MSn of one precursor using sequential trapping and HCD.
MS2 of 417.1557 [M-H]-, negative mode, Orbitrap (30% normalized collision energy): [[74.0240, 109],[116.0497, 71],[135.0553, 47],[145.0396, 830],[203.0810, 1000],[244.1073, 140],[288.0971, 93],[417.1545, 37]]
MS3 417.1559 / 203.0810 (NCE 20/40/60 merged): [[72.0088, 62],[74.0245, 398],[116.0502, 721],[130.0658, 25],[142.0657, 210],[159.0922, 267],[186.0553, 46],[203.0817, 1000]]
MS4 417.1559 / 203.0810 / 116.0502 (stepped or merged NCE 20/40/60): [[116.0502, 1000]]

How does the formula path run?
C23H21N4O4-, minus C12H10N2O2 gives C11H11N2O2-, minus C3H5NO2 gives C8H6N-
What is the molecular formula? C23H22N4O4
Is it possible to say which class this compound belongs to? Organic acids and derivatives > Carboxylic acids and derivatives
Can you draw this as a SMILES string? O=C(CCCn1cnc2ccccc2c1=O)NC(Cc1c[nH]c2ccccc12)C(=O)O
